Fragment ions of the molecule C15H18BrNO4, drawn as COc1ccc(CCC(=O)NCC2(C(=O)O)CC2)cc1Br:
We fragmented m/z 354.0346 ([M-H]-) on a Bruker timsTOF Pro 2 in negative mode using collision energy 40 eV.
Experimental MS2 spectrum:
strong (>30%): 78.9189 [Br-] 114.0561 [C5H8NO2-]
medium (5-30%): 161.0492 176.0729 [C10H10NO2-]
